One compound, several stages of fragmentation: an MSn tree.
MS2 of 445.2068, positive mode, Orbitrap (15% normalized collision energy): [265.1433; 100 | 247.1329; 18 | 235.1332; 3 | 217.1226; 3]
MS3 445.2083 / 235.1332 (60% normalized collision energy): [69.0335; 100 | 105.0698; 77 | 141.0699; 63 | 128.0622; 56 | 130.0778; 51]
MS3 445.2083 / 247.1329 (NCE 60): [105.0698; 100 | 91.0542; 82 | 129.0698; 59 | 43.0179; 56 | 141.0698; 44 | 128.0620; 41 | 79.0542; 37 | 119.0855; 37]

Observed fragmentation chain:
C21H33O10+, minus C7H14O7 gives C14H19O3+
C21H33O10+, minus C6H14O7 gives C15H19O3+
Question: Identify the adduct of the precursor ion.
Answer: [M+H]+
Question: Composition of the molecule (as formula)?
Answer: C21H32O10
Question: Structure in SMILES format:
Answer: O1CC2(C)CC(OC3OC(CO)C(O)C(O)C3O)CC1(C)C2(O)C=CC(C)=CC(=O)O
